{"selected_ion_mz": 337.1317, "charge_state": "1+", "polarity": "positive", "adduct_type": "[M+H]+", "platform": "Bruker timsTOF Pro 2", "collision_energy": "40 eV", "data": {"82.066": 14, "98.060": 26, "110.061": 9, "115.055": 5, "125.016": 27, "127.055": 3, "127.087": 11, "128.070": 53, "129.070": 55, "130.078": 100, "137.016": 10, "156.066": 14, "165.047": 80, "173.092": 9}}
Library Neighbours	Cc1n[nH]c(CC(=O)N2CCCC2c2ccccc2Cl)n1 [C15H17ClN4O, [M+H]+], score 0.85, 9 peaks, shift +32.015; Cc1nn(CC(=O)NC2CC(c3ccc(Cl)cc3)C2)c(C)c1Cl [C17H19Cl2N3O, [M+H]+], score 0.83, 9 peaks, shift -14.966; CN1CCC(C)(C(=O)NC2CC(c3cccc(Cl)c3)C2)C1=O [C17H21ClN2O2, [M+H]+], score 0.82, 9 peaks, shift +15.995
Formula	C17H21ClN2O3
Smiles	O=C(NC1(c2ccccc2Cl)CCC1)C1CCC(C(=O)O)NC1
